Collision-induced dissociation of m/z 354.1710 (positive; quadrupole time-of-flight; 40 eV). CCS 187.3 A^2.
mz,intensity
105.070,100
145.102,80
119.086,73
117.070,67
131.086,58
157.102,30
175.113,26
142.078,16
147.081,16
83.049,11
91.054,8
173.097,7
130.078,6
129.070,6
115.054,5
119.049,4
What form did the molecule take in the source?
[M+H]+
What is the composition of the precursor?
C21H24NO4+
Substructure-indicative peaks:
91.054 = benzyl/tropylium
Based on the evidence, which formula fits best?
C21H23NO4
Structure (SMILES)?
Cc1ccc(C2(C(=O)Nc3cccc(CC(=O)O)c3)CCOCC2)cc1
